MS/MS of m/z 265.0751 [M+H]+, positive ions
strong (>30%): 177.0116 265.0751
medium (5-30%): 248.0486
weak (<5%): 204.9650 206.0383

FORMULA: C11H12N4O2S
NEUTRAL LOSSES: H3N (ammonia) to 248.0486
RDBE: 8
SMILES: N(CCC(N)=O)C(=O)c1ccc2nc(N)sc2c1
INSTRUMENT: Orbitrap ID-X
COLLISION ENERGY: NCE 15%
